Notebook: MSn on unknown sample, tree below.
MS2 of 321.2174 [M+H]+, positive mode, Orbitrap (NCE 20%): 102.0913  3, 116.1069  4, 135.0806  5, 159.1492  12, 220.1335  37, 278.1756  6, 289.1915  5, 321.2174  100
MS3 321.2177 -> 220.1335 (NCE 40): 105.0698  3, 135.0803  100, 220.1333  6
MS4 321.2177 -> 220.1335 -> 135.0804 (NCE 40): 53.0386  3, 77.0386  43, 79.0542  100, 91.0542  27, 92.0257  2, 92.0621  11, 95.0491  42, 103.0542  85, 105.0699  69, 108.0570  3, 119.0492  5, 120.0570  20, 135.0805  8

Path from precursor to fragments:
C18H29N2O3+ -(C5H11NO)-> C13H18NO2+ -(C4H7NO)-> C9H11O+
Formula	C18H28N2O3
Smiles	COCCN1CCCN(C(=O)C(C)c2cccc(OC)c2)CC1
